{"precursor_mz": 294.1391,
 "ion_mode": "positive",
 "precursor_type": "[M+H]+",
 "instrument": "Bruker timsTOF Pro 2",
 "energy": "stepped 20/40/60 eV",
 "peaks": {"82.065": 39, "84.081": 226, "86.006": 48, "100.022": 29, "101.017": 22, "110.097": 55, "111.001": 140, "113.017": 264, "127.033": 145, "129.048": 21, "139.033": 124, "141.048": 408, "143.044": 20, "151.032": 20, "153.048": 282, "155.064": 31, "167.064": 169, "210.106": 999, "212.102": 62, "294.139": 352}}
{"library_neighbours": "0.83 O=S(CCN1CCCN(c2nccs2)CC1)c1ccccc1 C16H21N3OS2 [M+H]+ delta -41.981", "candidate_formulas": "C10H20FN5O2S (-1.2 ppm), C13H19N5OS (+2.7 ppm), C10H23N5OS2 (-8.8 ppm); 22 CHNOPSFCl formulas within 10 ppm", "formula": "C13H19N5OS", "groups": "tertiary amine; thiazole", "smiles": "Cc1nc(C(C)N2CCCN(c3nccs3)CC2)no1"}
